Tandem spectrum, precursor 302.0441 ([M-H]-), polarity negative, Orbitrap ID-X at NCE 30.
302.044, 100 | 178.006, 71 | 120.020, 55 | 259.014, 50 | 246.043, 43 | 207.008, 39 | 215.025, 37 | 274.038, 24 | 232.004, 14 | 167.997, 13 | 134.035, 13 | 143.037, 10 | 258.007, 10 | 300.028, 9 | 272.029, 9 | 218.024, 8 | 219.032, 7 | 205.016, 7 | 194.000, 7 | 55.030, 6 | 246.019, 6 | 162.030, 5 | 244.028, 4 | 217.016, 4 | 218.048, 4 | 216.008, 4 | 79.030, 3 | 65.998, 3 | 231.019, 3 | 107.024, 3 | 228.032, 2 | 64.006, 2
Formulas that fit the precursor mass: C16H8F3NO2 (+2.2 ppm), C12H10N5O3P (-2.5 ppm), C13H10ClN5O2 (-3.1 ppm), C10H10FN3O7 (+3.6 ppm), C9H19FNO3PS2 (-4.7 ppm); 32 CHNOPSFCl formulas within 5 ppm
Which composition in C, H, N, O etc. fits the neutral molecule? C13H10ClN5O2
What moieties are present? ketone; benzene ring; pyrimidine; aryl chloride
2D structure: Cn1nnc2c(=O)n(CC(=O)c3ccc(Cl)cc3)cnc21
